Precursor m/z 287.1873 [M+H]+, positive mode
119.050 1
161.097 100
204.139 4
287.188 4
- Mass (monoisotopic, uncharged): 286.1794
- Formulas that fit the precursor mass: C8H24ClFN8 (+1.3 ppm), C16H22N4O (+2.3 ppm), C15H27ClN2O (-4.1 ppm), C10H24F2N4O3 (-5.7 ppm); 11 CHNOPSFCl formulas within 10 ppm
- Assigned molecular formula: C16H22N4O
- Structural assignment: CN(Cc1cccc2c1OC(C)(C)C2)Cc1ncnn1C
- MS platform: Bruker timsTOF Pro 2
- Energy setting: 20 eV
- CCS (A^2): 166.8
